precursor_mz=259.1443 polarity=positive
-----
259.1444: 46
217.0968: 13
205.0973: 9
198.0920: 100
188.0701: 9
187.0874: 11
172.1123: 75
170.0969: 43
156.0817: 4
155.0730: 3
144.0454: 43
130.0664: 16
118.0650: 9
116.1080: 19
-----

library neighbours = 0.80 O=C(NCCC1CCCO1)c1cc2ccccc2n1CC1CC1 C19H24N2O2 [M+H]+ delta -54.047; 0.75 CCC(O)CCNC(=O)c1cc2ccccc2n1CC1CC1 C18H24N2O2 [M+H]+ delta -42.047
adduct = [M+H]+
neutral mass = 258.1368
formula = C15H18N2O2
fragments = 198.0920 C13H12NO+, 172.1123 C12H14N+, 170.0969 C12H12N+, 144.0454 C9H6NO+, 130.0664 C9H8N+
smiles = O=C(NCCO)c1cc2ccccc2n1CC1CC1
name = 1-(cyclopropylmethyl)-N-(2-hydroxyethyl)-1H-indole-2-carboxamide
instrument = Bruker timsTOF Pro 2
collision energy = 20 eV
ccs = 159.9
